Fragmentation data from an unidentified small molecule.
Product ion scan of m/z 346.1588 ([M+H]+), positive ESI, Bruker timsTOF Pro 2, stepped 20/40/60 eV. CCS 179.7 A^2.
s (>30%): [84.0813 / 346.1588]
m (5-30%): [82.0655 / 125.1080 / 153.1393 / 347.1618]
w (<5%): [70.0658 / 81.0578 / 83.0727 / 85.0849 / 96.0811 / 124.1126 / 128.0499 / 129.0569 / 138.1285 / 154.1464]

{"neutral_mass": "345.1511", "fragments": "154.1464 C9H18N2+; 153.1393 C9H17N2+; 125.1080 C7H13N2+; 84.0813 C5H10N+; 82.0655 C5H8N+", "formula": "C18H23N3O2S", "rdbe": "9", "smiles": "CCC1CN2CCCC2CN1S(=O)(=O)c1cccc2cnccc12"}
